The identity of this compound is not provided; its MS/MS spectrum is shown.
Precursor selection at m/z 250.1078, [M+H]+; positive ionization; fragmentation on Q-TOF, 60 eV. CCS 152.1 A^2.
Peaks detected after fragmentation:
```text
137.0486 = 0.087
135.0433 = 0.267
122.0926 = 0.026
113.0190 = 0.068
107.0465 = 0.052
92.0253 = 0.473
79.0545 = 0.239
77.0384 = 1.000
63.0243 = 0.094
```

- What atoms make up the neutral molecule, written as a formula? C13H15NO4
- Top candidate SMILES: COc1ccc(C(=O)N(CC(=O)O)C2CC2)cc1
